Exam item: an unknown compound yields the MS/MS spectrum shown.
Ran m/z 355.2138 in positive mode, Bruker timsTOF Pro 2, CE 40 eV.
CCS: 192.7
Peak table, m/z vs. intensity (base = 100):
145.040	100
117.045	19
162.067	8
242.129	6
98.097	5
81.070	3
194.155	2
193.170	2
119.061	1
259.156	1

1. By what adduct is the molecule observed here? [M+H]+
2. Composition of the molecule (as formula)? C20H26N4O2
3. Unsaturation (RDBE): 10
4. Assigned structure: C(C(=O)NC1CCCCC1NC(=O)c1cnc2cc[nH]c2c1)C1(C)CC1
